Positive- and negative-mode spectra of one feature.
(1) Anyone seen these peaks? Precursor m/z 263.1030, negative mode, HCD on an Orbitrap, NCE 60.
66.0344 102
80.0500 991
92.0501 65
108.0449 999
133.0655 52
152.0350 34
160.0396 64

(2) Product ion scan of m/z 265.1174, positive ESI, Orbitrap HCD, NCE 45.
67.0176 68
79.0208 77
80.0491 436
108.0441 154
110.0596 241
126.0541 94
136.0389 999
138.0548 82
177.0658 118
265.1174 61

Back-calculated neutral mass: 264.1103 from 263.1030 as [M-H]-; 264.1101 from 265.1174 as [M+H]+.
Which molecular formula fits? C13H16N2O4. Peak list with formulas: from the [M+H]+ precursor, 177.0658 C9H9N2O2+, 136.0389 C7H6NO2+, 110.0596 C6H8NO+, 108.0441 C6H6NO+, 80.0491 C5H6N+. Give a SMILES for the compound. Cn1ccc(C(=O)N2CCC(C(=O)O)CC2)cc1=O.
